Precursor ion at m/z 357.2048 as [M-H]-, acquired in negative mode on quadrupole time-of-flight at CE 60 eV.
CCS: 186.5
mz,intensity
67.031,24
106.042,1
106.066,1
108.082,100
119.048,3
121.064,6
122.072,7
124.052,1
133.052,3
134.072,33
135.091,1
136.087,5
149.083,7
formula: C18H26N6O2
smiles: Cc1n[nH]c(C2CCOC2CN(C)C(=O)c2ccnn2CC2CCC2)n1
